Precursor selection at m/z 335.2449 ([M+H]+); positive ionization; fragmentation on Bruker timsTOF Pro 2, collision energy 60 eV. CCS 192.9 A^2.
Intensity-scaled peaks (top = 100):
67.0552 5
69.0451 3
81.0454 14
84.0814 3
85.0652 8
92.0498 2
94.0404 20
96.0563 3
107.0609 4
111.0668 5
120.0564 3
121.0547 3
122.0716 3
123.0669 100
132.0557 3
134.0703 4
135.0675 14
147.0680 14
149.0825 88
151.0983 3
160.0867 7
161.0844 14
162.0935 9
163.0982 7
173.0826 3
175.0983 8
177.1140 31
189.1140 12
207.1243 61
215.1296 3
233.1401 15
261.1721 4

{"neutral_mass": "334.2369", "precursor_ion": "C18H31N4O2+", "fragments": "177.1140 C9H13N4+; 161.0844 C8H9N4+; 149.0825 C7H9N4+; 147.0680 C7H7N4+; 135.0675 C6H7N4+; 123.0669 C5H7N4+; 94.0404 C4H4N3+; 81.0454 C4H5N2+", "formula": "C18H30N4O2", "rdbe": "6", "groups": "aniline nitrogen, piperidine, pyrimidine", "smiles": "C1CN(c2nccc(NC3CCCOC3)n2)CCC1OCC(C)C"}
